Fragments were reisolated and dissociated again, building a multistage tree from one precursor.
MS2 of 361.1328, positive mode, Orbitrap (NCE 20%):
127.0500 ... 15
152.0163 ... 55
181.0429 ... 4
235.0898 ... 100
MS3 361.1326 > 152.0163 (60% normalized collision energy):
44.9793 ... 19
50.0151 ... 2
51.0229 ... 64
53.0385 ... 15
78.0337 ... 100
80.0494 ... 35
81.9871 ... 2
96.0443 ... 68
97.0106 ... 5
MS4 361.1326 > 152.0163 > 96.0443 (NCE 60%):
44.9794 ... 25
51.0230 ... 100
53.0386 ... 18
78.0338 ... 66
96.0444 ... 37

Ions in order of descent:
C17H21N4O3S+ -(C10H15N3O2)-> C7H6NOS+ -(C2S)-> C5H6NO+
- Which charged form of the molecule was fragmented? [M+H]+
- What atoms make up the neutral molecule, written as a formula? C17H20N4O3S
- Which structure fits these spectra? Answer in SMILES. COc1cnc(OC2CCN(C(=O)c3cccnc3SC)CC2)nc1
